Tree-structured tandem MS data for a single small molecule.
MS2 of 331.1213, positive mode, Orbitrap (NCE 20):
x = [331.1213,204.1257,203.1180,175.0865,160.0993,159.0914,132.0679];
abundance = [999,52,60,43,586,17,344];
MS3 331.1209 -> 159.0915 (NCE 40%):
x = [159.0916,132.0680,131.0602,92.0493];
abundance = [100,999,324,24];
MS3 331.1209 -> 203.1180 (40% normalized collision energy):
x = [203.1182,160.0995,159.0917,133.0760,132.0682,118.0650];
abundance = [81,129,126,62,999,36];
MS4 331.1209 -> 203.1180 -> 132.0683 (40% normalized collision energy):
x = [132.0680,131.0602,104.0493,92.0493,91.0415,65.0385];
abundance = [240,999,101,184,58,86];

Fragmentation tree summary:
C18H20ClN2O2+ -(C8H9ClO2)-> C10H11N2+
C18H20ClN2O2+ -(C6H5ClO)-> C12H15N2O+ -(C4H7O)-> C8H8N2+
{"adduct": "[M+H]+", "formula": "C18H19ClN2O2", "smiles": "c1(OCc2nc3ccccc3n2CCOCC)ccc(Cl)cc1"}
